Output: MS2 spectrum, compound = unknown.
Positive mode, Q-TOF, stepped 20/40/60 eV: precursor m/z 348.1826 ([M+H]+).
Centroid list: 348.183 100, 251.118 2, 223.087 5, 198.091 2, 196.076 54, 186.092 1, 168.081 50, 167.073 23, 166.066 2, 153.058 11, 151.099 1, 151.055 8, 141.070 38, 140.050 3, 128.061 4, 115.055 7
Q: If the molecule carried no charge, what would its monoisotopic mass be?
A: 347.1746
Q: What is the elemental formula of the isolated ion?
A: C20H22N5O+
Q: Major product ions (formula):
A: 196.076 C13H10NO+, 168.081 C12H10N+, 167.073 C12H9N+, 153.058 C11H7N+, 151.055 C12H7+
Q: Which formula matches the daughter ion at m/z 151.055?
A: C12H7+
Q: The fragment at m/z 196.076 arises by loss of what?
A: C7H12N4
Q: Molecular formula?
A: C20H21N5O
Q: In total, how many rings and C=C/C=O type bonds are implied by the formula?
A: 13
Q: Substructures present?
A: amide; benzene ring; pyridine
Q: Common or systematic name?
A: 3-{3-ethyl-5H,6H,7H,8H-[1,2,4]triazolo[4,3-a]pyrazine-7-carbonyl}-2-methyl-6-phenylpyridine
Q: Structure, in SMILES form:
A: CCc1nnc2n1CCN(C(=O)c1ccc(-c3ccccc3)nc1C)C2
